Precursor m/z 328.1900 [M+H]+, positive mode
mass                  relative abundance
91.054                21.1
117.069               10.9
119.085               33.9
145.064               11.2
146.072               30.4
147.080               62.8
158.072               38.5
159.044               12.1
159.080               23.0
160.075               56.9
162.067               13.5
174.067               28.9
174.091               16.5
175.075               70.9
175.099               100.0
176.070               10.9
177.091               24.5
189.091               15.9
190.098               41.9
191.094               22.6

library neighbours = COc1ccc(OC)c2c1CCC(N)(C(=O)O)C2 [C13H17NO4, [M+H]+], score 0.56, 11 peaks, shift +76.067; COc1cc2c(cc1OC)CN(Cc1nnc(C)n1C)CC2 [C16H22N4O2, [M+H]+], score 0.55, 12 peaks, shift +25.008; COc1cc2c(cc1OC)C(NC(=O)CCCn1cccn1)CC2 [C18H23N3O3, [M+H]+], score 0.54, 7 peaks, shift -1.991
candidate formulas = C14H26N5O2P (+1.0 ppm), C20H25NO3 (-2.2 ppm), C12H27ClFN5O2 (-3.1 ppm), C13H30FN3OS2 (+3.9 ppm); 14 CHNOPSFCl formulas within 5 ppm
formula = C20H25NO3
fragments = 190.098 C12H14O2+; 175.099 C11H13NO+; 175.075 C11H11O2+; 160.075 C10H10NO+; 158.072 C11H10O+; 147.080 C10H11O+; 146.072 C10H10O+; 119.085 C9H11+
groups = methoxy; secondary amine; benzene ring
smiles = CCc1ccc(OCC2NCCc3cc(OC)c(OC)cc32)cc1
instrument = Orbitrap ID-X
collision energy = NCE 60%
